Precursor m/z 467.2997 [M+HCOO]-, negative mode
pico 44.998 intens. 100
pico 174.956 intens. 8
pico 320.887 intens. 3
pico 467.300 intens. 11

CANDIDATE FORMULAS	C26H43FOS (-0.9 ppm), C23H44F2O2S (-3.6 ppm), C25H42O5 (-4.1 ppm), C26H40F2O2 (+4.4 ppm); 16 CHNOPSFCl formulas within 5 ppm
FORMULA	C25H42O5
PRECURSOR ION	C26H43O7-
FRAGMENTS	44.998 CHO2-
CLASS	Bile acids, alcohols and derivatives
NP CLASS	Terpenoids / Steroids / Cholane steroids
SMILES	COC(=O)CCC(C)C1CCC2C3C(O)CC4CC(O)CCC4(C)C3CC(O)C12C
NAME	Methyl cholate
REPORTED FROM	Pimelobacter simplex
INSTRUMENT	Orbitrap ID-X
COLLISION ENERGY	20% (normalized)
